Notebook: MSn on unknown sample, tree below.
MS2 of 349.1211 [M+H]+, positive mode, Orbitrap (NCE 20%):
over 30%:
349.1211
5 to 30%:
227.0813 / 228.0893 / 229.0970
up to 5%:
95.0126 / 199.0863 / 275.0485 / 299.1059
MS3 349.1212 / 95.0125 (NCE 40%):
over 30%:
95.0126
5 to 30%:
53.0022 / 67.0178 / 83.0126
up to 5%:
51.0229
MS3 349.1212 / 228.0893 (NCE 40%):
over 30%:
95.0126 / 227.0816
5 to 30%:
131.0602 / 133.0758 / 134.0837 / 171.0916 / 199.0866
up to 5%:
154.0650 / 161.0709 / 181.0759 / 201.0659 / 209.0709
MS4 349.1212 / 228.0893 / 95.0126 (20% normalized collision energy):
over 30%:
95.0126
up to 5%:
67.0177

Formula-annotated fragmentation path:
C17H21N2O4S+, minus C12H18N2O2S gives C5H3O2+
C17H21N2O4S+, minus C4H9O2S gives C13H12N2O2+, minus C8H9N2 gives C5H3O2+
formula: C17H20N2O4S
smiles: c1coc(C(=O)N2CCc3ccc(NS(=O)(=O)CC(C)C)cc32)c1
